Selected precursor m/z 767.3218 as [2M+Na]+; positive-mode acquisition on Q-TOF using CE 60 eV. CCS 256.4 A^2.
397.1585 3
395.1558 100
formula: C18H23F3N2O3
